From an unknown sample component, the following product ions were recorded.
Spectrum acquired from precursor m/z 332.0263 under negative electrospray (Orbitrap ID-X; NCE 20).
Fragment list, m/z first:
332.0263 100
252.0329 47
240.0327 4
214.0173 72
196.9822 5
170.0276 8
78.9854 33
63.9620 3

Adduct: [M-H]-
Neutral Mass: 333.0341
Fragments: 252.0329 C11H10NO4S-, 214.0173 C8H8NO4S-, 78.9854 CH3O2S-
Formula: C12H15NO6S2
Smiles: O=C(O)c1ccc(CS(=O)(=O)NC2CCS(=O)(=O)C2)cc1
